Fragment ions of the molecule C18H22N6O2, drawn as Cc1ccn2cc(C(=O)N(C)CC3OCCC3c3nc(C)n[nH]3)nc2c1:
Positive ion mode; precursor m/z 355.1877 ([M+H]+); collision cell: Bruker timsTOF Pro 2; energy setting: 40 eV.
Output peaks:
mz,intensity,formula
159.0557,999,C9H7N2O+
166.0978,285,C8H12N3O+
136.0872,128,C7H10N3+
190.0980,95,C10H12N3O+
124.0871,87,C6H10N3+
131.0607,80,C8H7N2+
138.1027,59,C7H12N3+
148.0868,35,C8H10N3+
179.1294,33,C9H15N4+
172.0877,31,C10H10N3+
